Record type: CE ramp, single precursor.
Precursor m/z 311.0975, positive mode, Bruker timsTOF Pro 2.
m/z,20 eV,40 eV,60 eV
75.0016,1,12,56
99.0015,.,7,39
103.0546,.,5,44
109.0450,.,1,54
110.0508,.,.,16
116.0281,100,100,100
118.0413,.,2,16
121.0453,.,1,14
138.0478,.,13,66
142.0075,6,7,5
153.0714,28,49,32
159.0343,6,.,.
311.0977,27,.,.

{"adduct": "[M+H]+", "formula": "C13H15FN4O2S", "smiles": "COc1ccc(C(C)NC(=O)Nc2nnc(C)s2)cc1F"}
